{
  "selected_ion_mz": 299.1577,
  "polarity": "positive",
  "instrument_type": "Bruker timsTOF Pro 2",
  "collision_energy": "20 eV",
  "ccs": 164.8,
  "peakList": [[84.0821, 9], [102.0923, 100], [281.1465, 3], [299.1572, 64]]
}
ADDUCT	[M+H]+
FORMULA	C15H20F2N2O2
FRAGMENTS	102.0923 C5H12NO+; 84.0821 C5H10N+
SMILES	CC(CNC(=O)N1CCCC1CO)c1ccc(F)c(F)c1
NAME	(2R)-N-[2-(3,4-difluorophenyl)propyl]-2-(hydroxymethyl)pyrrolidine-1-carboxamide
